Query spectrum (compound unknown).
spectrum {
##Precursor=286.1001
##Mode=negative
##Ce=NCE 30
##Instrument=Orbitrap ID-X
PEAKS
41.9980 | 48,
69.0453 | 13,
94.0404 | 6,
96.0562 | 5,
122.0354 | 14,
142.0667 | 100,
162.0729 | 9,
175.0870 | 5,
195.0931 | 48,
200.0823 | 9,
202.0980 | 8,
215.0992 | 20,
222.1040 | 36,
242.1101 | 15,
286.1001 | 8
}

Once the [M-H]- adduct is accounted for, M = 286.1001 + 1.0073 = 287.1074 Da.
My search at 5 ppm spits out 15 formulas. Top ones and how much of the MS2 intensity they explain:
C7H16ClF2N7O +0.3 ppm, 83%
C15H14FN3O2 +1.3 ppm, 87%
C12H15F2N3O3 -2.7 ppm, 97%
C7H18FN5O4S +3.6 ppm, 65%
C13H19FNO3P -4.5 ppm, 59%
Best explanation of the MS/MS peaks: C12H15F2N3O3 (-2.7 ppm, RDBE 6).
Fragment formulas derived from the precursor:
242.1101 C11H14F2N3O-, loss of carbon dioxide (CO2)
222.1040 C11H13FN3O-, loss of CHFO2
202.0980 C11H12N3O-, loss of CH2F2O2
200.0823 C11H10N3O-, loss of CH4F2O2
195.0931 C10H12FN2O-, loss of C2H2FNO2
122.0354 C5H4N3O-, loss of C7H10F2O2
94.0404 C4H4N3-, loss of C8H10F2O3
69.0453 C3H5N2-, loss of C9H9F2NO3
41.9980 CNO-, loss of C11H14F2N2O2; cyanate
Spectrum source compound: O=C(O)Cn1cc(NC(=O)C2CCC(F)(F)CC2)cn1, C12H15F2N3O3.
Exact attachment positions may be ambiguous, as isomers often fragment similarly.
